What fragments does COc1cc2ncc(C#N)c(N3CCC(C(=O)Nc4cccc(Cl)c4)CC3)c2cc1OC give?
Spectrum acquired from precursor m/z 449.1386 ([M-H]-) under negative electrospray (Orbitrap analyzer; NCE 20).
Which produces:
Ion m/z = 449.1376,322.1192,228.0769,126.0108
abundance = 1.00,0.05,0.70,0.21
label = C24H22ClN4O3-,C18H16N3O3-,C12H10N3O2-,-
